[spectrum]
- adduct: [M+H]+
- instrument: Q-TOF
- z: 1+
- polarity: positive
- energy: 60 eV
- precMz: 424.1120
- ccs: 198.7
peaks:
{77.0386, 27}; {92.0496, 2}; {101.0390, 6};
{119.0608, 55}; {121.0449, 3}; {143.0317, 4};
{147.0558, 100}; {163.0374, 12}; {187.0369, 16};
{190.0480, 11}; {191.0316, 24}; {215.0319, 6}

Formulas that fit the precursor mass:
C12H16F3N9O3S (-0.4 ppm), C19H16F3N3O5 (+1.2 ppm), C17H24ClF2N3OS2 (+7.1 ppm), C11H24ClFN5O7P (-9.1 ppm), C20H23ClFN3S2 (+9.8 ppm); 220 CHNOPSFCl formulas within 10 ppm
Empirical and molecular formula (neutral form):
C19H16F3N3O5
Fingerprint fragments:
77.0386 = phenyl
Predicted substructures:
carboxylic acid, amide, benzene ring, imidazole, trifluoromethyl
Identify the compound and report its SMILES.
c1cc(OC(F)(F)F)ccc1C(CC(=O)O)NC(=O)Cn1c(=O)[nH]c2ccccc21
